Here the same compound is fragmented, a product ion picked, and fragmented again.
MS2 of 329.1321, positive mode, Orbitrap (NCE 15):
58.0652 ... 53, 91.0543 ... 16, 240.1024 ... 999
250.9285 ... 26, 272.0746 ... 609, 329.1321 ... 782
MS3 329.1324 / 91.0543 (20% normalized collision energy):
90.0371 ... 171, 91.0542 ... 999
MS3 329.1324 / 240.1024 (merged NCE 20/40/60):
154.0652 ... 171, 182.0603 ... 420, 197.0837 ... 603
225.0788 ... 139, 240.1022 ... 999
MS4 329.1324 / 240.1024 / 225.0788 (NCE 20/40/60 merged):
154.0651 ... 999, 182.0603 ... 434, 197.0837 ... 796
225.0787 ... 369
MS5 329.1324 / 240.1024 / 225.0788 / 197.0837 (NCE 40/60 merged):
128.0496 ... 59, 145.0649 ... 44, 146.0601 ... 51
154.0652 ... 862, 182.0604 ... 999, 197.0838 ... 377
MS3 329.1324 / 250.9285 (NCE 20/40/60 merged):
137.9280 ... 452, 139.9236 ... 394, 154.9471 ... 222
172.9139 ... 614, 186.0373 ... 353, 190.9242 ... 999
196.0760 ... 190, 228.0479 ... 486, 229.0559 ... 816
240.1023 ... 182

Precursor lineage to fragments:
C18H21N2O2S+, minus C3H7NS gives C15H14NO2+, minus CH3 gives C14H11NO2+, minus CO gives C13H11NO+
adduct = [M+H]+
formula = C18H20N2O2S
smiles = COc1ccc2nc3ccc(OC)cc3c(SCCCN)c2c1
